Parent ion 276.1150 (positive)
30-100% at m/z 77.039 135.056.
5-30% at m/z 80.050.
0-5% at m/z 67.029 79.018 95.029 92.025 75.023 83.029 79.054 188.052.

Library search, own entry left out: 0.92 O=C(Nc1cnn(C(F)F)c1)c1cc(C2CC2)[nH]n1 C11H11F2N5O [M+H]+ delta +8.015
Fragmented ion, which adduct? [M+H]+
Formulas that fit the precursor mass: C16H18ClNO (+0.1 ppm), C9H17F4N3S (-0.8 ppm), C14H14FN3O2 (+2.6 ppm), C13H19ClFNO2 (-4.0 ppm), C7H11F2N9O (+8.2 ppm); 23 CHNOPSFCl formulas within 10 ppm
Molecular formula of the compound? C14H14FN3O2
Can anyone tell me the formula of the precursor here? C14H15FN3O2+
Q: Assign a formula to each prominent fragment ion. 135.056 C7H7N2O+; 77.039 C6H5+; 67.029 C3H3N2+
Loss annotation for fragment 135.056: C7H8FNO
Which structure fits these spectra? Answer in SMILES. COc1cc(F)ccc1NC(=O)c1cc(C2CC2)[nH]n1
Instrument: Bruker timsTOF Pro 2
Collision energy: 60 eV
Collision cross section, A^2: 161.8
